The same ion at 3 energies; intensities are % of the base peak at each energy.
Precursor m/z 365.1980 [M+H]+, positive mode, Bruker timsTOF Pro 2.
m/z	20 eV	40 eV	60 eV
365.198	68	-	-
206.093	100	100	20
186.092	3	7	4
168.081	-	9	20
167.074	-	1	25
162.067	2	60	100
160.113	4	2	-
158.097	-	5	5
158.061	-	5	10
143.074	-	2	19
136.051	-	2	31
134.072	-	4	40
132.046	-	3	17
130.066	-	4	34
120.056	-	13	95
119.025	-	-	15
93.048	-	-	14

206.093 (C10H12N3O2+) rules the low-energy spectrum, and 162.067 (C8H8N3O+) rules the high-energy one.
- Exercise: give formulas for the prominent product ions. 206.093 C10H12N3O2+; 168.081 C12H10N+; 167.074 C12H9N+; 162.067 C8H8N3O+; 158.061 C10H8NO+; 143.074 C10H9N+; 136.051 C6H6N3O+; 134.072 C7H8N3+
- Neutral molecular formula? C21H24N4O2
- What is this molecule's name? N-[2-(morpholin-4-yl)pyridin-3-yl]-1',2'-dihydrospiro[cyclobutane-1,3'-indole]-1'-carboxamide
- Candidate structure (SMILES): O=C(Nc1cccnc1N1CCOCC1)N1CC2(CCC2)c2ccccc21
